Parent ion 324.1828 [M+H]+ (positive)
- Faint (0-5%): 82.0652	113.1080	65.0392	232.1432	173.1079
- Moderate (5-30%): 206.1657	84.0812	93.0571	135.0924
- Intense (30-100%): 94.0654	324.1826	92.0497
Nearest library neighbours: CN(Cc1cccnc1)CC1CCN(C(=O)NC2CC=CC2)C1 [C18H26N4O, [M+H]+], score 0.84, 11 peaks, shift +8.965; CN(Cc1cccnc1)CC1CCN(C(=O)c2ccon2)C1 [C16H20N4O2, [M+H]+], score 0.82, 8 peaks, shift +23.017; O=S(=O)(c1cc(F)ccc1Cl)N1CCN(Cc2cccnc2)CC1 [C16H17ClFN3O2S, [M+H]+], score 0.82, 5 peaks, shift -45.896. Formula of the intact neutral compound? C18H21N5O. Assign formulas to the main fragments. 206.1657 C12H20N3+, 94.0654 C6H8N+, 93.0571 C6H7N+, 92.0497 C6H6N+, 84.0812 C5H10N+. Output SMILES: C(=O)(c1cc(C#N)c[nH]1)N1CCC(CN(C)Cc2cccnc2)C1. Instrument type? Bruker timsTOF Pro 2. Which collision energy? 20/40/60 eV combined. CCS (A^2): 175.1.
